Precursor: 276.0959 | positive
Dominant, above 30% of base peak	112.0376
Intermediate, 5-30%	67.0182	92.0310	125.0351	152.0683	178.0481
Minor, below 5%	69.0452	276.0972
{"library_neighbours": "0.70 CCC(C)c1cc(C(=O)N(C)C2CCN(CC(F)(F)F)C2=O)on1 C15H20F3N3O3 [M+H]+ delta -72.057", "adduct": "[M+H]+", "formula": "C11H12F3N3O2", "smiles": "C#CCCN(CC(F)(F)F)C(=O)Nc1conc1C", "instrument": "Bruker timsTOF Pro 2", "collision_energy": "20/40/60 eV combined", "ccs": "158.5"}
